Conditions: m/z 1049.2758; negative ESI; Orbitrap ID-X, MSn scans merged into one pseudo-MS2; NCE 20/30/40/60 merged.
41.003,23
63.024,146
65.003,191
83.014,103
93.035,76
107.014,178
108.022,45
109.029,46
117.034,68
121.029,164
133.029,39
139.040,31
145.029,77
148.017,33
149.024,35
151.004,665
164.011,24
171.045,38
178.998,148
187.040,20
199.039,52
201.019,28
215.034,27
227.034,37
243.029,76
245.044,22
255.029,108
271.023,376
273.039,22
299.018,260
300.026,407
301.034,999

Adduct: [M-H]-
Formula: C47H54O27
Fragments: 301.034 C15H9O7-, 300.026 C15H8O7-, 299.018 C15H7O7-, 271.023 C14H7O6-, 151.004 C7H3O4-
Np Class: Shikimates and Phenylpropanoids; Flavonoids; Flavonols
Smiles: CC1OC(OCC2OC(Oc3c(-c4ccc(O)c(O)c4)oc4cc(O)cc(O)c4c3=O)C(OC(=O)C=Cc3ccc(O)cc3)C(OC3OCC(O)C(O)C3O)C2O)C(O)C(OC2OC(CO)C(O)C(O)C2O)C1O
Name: Camelliquercetiside A
Reported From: Camellia sinensis
